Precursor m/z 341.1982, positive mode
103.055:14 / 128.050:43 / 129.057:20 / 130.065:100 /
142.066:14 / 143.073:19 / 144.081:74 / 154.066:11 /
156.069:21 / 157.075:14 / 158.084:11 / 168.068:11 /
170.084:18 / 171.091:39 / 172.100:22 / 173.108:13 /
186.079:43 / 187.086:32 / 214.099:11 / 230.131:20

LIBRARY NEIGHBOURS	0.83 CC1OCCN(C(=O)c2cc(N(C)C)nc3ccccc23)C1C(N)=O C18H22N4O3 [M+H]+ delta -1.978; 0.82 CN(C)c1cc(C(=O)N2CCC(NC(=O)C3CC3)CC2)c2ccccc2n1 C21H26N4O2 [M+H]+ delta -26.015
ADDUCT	[M+H]+
FORMULA	C19H24N4O2
SMILES	CN1CC(N(C)C(=O)c2cc(N(C)C)nc3ccccc23)CCC1=O
INSTRUMENT	Bruker timsTOF Pro 2
COLLISION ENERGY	60 eV
CCS	180.8
